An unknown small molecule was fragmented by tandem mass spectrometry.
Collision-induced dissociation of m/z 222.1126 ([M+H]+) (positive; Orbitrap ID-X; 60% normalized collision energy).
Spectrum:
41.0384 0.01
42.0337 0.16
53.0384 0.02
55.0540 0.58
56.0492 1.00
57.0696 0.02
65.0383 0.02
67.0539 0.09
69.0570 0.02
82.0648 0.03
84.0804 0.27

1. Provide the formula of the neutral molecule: C12H15NO3
2. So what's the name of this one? 4-(4-piperidinyloxy)benzoic acid
3. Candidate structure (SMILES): C1CNCCC1Oc1ccc(C(=O)O)cc1
